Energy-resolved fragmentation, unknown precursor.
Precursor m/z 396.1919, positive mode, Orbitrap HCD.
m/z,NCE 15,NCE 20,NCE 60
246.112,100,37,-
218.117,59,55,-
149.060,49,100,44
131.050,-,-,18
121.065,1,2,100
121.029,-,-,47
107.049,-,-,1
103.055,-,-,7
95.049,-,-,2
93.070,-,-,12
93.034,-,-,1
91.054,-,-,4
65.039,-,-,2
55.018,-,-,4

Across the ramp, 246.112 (C14H16NO3+) is the base peak at the low end and 121.065 (C8H9O+) at the high end.
Which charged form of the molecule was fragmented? [M+H]+
Q: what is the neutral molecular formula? C22H25N3O4
Compound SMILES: CCOc1ccccc1C(=O)N1CCCC1C(=O)Nc1cccc(C(=O)NC)c1
